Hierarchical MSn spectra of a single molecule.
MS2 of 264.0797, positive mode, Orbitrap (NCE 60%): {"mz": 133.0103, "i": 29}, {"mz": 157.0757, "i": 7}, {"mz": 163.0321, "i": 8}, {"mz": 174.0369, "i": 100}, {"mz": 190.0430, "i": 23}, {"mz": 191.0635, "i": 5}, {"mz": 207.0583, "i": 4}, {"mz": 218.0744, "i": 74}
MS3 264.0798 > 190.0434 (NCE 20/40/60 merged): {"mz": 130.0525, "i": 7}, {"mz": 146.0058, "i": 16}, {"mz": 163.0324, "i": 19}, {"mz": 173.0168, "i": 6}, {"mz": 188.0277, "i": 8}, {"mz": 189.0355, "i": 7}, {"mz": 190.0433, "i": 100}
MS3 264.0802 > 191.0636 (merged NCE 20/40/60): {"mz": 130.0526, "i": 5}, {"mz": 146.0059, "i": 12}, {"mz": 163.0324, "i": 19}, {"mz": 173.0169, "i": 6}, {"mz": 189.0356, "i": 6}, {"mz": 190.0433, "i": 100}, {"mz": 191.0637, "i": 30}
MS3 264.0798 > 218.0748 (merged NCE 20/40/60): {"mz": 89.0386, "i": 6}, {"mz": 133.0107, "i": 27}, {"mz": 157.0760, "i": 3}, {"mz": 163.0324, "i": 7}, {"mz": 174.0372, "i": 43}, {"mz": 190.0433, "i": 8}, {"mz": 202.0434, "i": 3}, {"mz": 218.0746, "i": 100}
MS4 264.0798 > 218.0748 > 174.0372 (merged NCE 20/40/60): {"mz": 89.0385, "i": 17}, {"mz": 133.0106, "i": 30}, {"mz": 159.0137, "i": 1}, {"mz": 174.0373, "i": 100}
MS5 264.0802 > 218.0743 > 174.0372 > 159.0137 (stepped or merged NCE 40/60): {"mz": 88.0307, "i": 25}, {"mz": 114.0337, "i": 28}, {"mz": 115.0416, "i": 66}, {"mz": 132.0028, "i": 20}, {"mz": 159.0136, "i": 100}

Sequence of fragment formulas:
C12H14N3O2S+ -(C3H6O2)-> C9H8N3S+
C12H14N3O2S+ -(C2H3NO2)-> C10H11N2S+
C12H14N3O2S+ -(CH2O2)-> C11H12N3S+ -(CH4N2)-> C10H8NS+ -(CH3)-> C9H5NS+
{"adduct": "[M+H]+", "formula": "C12H13N3O2S", "smiles": "O=C(O)CNc1ncnc2sc3c(c12)CCCC3"}
